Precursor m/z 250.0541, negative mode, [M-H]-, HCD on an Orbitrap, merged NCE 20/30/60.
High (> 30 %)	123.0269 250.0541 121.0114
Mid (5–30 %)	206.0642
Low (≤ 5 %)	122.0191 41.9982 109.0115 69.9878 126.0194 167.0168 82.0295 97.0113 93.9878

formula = C12H13NO3S
smiles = O=C(NC1(C(=O)O)CC1)c1cc2c(s1)CCC2
